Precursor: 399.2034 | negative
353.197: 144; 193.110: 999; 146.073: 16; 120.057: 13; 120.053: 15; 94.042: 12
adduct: [M+HCOO]-
neutral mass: 354.2056
candidate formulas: C20H26N4O2 (-1.1 ppm), C19H30O6 (+2.7 ppm), C17H35FO2S2 (-3.0 ppm), C13H23FN10O (+3.3 ppm), C16H32ClFN2O3 (-9.5 ppm); 37 CHNOPSFCl formulas within 10 ppm
formula: C20H26N4O2
precursor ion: C21H27N4O4-
smiles: Cc1ccc(CCC(=O)NC2CCOCC2Nc2ccncn2)c(C)c1
instrument: Bruker timsTOF Pro 2
collision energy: 40 eV
ccs: 197.5
